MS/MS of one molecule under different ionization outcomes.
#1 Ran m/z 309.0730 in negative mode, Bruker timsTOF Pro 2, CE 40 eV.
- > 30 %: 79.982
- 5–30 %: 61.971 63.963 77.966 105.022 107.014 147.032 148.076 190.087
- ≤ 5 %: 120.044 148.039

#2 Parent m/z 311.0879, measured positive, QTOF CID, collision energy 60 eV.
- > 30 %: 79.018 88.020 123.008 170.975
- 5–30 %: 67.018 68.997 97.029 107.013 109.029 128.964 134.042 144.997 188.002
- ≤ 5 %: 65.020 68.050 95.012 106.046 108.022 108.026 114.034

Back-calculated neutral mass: 310.0803 from 309.0730 as [M-H]-; 310.0806 from 311.0879 as [M+H]+.
FORMULA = C11H16F2N2O4S
FRAGMENTS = from the [M-H]- precursor, 190.087 C11H12NO2-, 148.076 C9H10NO-, 79.982 H2NO2S-, 77.966 NO2S-, 61.971 NOS-
SMILES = CCCN(CC(F)F)C(=O)c1cc(S(N)(=O)=O)c(C)o1
NAME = N-(2,2-difluoroethyl)-5-methyl-N-propyl-4-sulfamoylfuran-2-carboxamide
